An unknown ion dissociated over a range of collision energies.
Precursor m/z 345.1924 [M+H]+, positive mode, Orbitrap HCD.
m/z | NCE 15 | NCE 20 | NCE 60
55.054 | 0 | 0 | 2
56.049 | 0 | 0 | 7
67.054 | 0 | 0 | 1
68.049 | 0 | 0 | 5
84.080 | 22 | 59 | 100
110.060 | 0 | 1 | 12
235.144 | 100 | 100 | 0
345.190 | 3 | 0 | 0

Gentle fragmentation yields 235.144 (C13H19N2O2+) as the main ion, while stronger fragmentation makes 84.080 (C5H10N+) the main ion.
Proposed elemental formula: C18H24N4O3
Which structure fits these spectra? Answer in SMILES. Cc1ccc(OC2CCCN(C(=O)CCc3c(C)noc3C)C2)nn1
